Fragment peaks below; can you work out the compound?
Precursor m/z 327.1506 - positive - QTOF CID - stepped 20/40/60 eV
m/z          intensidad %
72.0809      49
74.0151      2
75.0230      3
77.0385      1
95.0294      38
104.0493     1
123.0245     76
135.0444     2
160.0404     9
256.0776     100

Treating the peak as [M+H]+ leaves a neutral of 327.1506 - 1.0073 = 326.1433 Da.
Accurate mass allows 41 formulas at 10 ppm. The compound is C19H19FN2O2 (+0.8 ppm, 11 rings plus double bonds).
Can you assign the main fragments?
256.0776 C15H11FNO2+, loss of pyrrolidine (C4H9N)
160.0404 C9H6NO2+, loss of C10H14FN
123.0245 C7H4FO+, loss of C12H16N2O
95.0294 C6H4F+, loss of C13H16N2O2
72.0809 C4H10N+, loss of C15H10FNO2
Formula C19H19FN2O2 - structure Cc1cccc(NC(=O)c2cccc(F)c2)c1C(=O)N1CCCC1.
Heads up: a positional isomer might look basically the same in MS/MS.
